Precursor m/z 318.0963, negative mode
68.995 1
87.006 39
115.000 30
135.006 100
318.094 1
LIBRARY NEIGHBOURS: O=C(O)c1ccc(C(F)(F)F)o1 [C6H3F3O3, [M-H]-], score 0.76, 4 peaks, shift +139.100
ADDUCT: [M-H]-
FORMULA: C14H16F3NO4
FRAGMENTS: 135.006 C5H2F3O-, 115.000 C5HF2O-, 87.006 C4HF2-
SMILES: C1COCCC12C(O)CC2NC(=O)c1ccoc1C(F)(F)F
NAME: N-[(1R,3R)-3-hydroxy-7-oxaspiro[3.5]nonan-1-yl]-2-(trifluoromethyl)furan-3-carboxamide
INSTRUMENT: Bruker timsTOF Pro 2
COLLISION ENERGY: 40 eV
CCS: 165.7
